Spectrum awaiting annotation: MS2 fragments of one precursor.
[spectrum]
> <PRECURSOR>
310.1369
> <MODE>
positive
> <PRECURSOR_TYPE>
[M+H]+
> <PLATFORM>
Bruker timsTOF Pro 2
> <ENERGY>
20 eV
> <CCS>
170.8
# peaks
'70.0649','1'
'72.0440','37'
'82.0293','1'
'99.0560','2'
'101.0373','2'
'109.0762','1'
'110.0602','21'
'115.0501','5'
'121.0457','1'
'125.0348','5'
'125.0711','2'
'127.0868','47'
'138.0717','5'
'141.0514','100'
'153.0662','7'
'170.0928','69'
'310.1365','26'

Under [M+H]+, neutral M equals 310.1369 - 1.0073 = 309.1296 Da.
Mass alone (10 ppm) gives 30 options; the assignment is C15H17F2N3O2, error +2.4 ppm, RDBE 8.
With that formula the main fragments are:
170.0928 C7H12N3O2+, loss of C8H6F2
153.0662 C7H9N2O2+, loss of C8H9F2N
141.0514 C8H7F2+, loss of C7H11N3O2
138.0717 C8H9FN+, loss of C7H9FN2O2
127.0868 C6H11N2O+, loss of C9H7F2NO
125.0348 C5H5N2O2+, loss of C10H13F2N
110.0602 C6H8NO+, loss of C9H10F2N2O
72.0440 C3H6NO+, loss of C12H12F2N2O
Bond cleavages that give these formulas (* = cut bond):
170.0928 *NC(=O)NCc1cc(CC)no1
153.0662 *C(=O)NCc1cc(CC)no1
141.0514 *C(C)c1ccc(F)c(F)c1
127.0868 *NCc1cc(CC)no1
Correct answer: c1(F)ccc(C(C)NC(=O)NCc2cc(CC)no2)cc1F with formula C15H17F2N3O2
